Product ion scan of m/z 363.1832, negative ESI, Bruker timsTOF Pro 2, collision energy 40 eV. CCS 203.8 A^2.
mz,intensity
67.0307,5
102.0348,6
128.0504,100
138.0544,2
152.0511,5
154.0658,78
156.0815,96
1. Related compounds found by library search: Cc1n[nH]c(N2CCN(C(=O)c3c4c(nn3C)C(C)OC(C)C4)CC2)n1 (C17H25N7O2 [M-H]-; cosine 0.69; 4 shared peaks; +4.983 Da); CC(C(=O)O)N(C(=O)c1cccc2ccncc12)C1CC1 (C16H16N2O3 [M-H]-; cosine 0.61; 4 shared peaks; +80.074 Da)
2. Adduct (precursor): [M-H]-
3. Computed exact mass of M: 364.1899
4. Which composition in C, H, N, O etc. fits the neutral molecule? C21H24N4O2
5. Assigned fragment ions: 156.0815 C11H10N-; 154.0658 C11H8N-; 152.0511 C11H6N-; 128.0504 C9H6N-; 102.0348 C7H4N-; 67.0307 C3H3N2-
6. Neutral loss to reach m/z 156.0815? C10H13N3O2
7. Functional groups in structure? amide, alcohol, nitrile, benzene ring, imidazole
8. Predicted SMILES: C1CCC1(C(=O)NC1CC(Cn2ccnc2)CC1O)c1cccc(C#N)c1
